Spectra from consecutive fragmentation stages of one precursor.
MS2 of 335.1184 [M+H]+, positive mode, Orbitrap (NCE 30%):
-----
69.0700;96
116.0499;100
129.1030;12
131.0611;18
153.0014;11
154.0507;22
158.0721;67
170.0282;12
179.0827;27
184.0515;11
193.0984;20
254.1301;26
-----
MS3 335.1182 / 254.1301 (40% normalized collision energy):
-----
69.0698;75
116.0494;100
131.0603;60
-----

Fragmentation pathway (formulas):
C15H19N4O3S+, minus H3NO2S gives C15H16N3O+
1. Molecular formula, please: C15H18N4O3S
2. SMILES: CCC(C#N)(CC)c1nc(Cc2cccc(S(N)(=O)=O)c2)no1
